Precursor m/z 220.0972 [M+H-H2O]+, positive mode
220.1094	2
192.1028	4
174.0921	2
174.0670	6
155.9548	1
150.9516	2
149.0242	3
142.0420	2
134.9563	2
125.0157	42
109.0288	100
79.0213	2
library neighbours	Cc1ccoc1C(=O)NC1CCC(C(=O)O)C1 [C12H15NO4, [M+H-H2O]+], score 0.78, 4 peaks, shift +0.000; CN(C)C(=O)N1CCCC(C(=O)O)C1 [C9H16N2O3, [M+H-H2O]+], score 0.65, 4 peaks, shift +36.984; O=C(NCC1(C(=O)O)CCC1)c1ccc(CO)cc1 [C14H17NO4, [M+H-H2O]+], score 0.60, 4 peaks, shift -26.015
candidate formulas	C12H15NO4 (+1.6 ppm), C10H17F2NOS (+2.5 ppm), C9H16FNO5 (-3.2 ppm), C13H11N5 (-4.0 ppm)
formula	C12H15NO4
precursor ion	C12H14NO3+
neutral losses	CO (carbon monoxide) to 192.1028
smiles	C1CCC(NC(=O)c2ccoc2C)(C(=O)O)C1
instrument	Orbitrap ID-X
collision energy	NCE 30%
